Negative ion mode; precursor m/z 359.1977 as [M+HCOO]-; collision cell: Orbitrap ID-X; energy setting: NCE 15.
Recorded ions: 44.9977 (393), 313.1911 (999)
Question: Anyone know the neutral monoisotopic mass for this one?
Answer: 314.1994
Question: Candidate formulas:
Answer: C10H28FN6O2P (-0.1 ppm), C19H26N2O2 (+0.2 ppm), C16H30ClF3 (+2.2 ppm), C16H27FN2O3 (-3.4 ppm), C14H26F4N2O (+4.4 ppm); 10 CHNOPSFCl formulas within 5 ppm
Question: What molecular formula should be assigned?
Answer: C19H26N2O2
Question: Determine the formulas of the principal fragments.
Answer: 313.1911 C19H25N2O2-
Question: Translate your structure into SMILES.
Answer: O=C(CCC1CCCC1)Nc1ccc(CC(=O)NC2CC2)cc1
